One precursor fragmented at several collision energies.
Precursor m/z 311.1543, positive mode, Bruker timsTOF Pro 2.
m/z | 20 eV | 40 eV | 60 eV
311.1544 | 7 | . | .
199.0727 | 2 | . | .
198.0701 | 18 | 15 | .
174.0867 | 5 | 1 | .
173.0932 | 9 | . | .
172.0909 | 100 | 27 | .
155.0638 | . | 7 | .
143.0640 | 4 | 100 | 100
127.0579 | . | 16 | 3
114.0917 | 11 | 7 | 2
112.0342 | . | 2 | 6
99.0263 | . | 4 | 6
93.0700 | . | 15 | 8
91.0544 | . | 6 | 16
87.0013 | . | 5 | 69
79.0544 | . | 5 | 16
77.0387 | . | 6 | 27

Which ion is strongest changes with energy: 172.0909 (C7H14N3S+) at the low end, 143.0640 (C6H11N2S+) at the high end.
What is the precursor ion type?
[M+H]+
What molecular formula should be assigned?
C14H22N4O2S
Structure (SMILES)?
CC(C)(C)c1nnc(CNC(=O)NC2CC3CCC2O3)s1
